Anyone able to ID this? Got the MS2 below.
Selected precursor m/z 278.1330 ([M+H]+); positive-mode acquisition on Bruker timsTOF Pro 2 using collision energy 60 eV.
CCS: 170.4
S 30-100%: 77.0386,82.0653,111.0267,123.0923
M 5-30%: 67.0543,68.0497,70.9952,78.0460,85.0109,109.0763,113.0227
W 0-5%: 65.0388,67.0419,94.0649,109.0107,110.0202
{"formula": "C14H19N3OS", "groups": "amide, thiophene, pyrazole", "smiles": "Cc1ccsc1CNC(=O)Cc1c(C)nn(C)c1C"}
